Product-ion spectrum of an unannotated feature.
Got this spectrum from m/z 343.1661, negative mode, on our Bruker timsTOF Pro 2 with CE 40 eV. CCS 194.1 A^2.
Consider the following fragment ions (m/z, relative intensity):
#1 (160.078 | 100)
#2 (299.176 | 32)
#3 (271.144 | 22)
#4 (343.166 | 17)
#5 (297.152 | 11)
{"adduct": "[M-H]-", "formula": "C19H24N2O4", "smiles": "C1(=O)CCCN1c1ccc(C(=O)N2CCCC(CCC(=O)O)C2)cc1"}
